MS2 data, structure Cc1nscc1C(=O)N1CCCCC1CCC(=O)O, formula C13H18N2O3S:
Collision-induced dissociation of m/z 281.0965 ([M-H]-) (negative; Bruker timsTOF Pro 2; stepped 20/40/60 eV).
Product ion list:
**S over 30%** 98.0062 [C4H4NS-]; 196.0803; 237.1066 [C12H17N2OS-]; 281.0967 [C13H17N2O3S-]
**W up to 5%** 140.0540
CCS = 174.3
